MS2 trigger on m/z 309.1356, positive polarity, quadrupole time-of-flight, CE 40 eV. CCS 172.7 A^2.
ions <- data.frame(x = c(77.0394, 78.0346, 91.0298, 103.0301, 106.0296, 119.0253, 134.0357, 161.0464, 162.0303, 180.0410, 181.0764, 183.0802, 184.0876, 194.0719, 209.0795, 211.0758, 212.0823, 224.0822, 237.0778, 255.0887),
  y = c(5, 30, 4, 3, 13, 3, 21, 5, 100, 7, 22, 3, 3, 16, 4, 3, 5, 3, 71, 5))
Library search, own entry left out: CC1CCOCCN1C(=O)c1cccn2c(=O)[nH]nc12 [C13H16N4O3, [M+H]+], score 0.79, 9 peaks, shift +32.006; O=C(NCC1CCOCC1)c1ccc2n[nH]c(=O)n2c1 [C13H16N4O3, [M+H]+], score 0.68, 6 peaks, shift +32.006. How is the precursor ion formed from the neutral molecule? [M+H]+. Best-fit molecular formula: C17H16N4O2. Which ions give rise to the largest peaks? 255.0887 C13H11N4O2+, 237.0778 C13H9N4O+, 162.0303 C7H4N3O2+, 161.0464 C7H5N4O+, 134.0357 C6H4N3O+, 78.0346 C5H4N+, 77.0394 C6H5+. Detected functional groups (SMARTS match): amide; benzene ring; pyridine. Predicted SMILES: O=C(c1cccn2c(=O)[nH]nc12)N(CC1CC1)c1ccccc1.
